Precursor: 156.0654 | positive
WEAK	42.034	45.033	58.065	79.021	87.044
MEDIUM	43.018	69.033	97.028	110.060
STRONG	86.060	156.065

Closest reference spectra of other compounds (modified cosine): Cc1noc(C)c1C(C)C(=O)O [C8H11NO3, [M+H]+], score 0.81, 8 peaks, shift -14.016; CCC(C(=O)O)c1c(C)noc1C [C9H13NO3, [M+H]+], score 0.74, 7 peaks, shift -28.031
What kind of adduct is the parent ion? [M+H]+
Formula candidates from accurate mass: C5H11F2NS (+0.6 ppm), C7H9NO3 (-0.8 ppm)
From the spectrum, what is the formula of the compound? C7H9NO3
For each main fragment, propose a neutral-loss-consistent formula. 110.060 C6H8NO+, 43.018 C2H3O+
Output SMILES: n1oc(C)c(CC(=O)O)c1C
Instrument: Orbitrap ID-X
CE: NCE 20
